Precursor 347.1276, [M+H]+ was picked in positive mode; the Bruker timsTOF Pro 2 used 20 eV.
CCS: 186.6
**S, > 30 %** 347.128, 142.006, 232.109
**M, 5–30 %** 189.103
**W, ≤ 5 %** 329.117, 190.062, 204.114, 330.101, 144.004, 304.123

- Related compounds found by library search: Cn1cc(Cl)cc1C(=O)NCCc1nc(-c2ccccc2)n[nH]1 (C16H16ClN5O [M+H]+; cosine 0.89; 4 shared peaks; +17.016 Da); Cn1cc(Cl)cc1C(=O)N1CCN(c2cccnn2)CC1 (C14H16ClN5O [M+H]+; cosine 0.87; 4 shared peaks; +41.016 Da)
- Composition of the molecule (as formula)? C17H19ClN4O2
- SMILES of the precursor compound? Cn1cc(Cl)cc1C(=O)Nc1cc(C(N)=O)ccc1N1CCCC1
